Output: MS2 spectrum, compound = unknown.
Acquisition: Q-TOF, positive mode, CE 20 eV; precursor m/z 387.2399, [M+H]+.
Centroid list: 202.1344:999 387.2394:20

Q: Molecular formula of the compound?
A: C21H30N4O3
Q: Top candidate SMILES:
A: COCC(NC(=O)N1CCN(c2cccc3[nH]ccc23)CC1)C1CCOCC1
